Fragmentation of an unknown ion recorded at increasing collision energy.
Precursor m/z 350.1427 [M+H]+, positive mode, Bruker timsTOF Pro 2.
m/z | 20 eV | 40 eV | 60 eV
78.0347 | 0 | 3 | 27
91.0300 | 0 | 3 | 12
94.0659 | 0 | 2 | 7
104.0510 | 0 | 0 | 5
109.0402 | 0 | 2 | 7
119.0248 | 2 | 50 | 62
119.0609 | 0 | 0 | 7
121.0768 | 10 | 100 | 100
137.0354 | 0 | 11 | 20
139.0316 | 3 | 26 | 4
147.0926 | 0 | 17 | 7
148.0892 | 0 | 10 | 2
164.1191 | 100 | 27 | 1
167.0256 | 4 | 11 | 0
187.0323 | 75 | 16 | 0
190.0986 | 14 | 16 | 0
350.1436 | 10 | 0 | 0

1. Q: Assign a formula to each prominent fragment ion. 187.0323 C7H5F2N2O2+, 167.0256 C7H4FN2O2+, 137.0354 C6H5N2O2+
2. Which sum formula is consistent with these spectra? C16H17F2N5O2
3. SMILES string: c1cc(NC(=O)N2CCN(c3ccccn3)CC2)cnc1OC(F)F
4. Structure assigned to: N-[6-(difluoromethoxy)pyridin-3-yl]-4-(pyridin-2-yl)piperazine-1-carboxamide
